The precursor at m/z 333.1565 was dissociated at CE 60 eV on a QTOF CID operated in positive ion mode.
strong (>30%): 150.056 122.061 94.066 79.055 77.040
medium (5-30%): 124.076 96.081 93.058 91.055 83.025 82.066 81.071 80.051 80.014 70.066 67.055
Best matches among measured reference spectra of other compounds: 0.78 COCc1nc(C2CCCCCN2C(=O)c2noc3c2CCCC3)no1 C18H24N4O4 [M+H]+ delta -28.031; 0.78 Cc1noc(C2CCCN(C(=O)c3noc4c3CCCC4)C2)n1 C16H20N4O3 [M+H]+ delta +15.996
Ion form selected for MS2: [M+H]+
What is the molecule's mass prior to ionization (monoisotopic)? 332.1485
Elemental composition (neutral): C16H20N4O4
Can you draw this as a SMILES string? Cc1noc(C2CN(C(=O)c3noc4c3CCCC4)CC(C)O2)n1
